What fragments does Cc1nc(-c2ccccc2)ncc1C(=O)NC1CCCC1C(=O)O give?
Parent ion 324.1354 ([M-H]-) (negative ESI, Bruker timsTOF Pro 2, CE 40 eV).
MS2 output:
169.0772 -> 100 "C11H9N2-" / 212.0826 -> 10 "C12H10N3O-" / 324.1351 -> 4 "C18H18N3O3-"
